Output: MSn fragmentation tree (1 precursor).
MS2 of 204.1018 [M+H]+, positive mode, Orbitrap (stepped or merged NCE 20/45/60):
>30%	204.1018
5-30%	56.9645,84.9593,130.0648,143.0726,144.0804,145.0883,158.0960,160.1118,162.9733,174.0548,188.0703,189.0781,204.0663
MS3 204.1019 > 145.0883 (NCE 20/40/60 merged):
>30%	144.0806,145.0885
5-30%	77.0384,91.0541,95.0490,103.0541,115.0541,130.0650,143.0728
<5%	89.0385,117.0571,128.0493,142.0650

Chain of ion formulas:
C12H14NO2+ -(C2H3O2)-> C10H11N+
Formula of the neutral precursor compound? C12H13NO2
Predicted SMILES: CCc1cccc2c(CC(=O)O)c[nH]c12
Identify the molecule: 2-(7-ethyl-1H-indol-3-yl)acetic acid
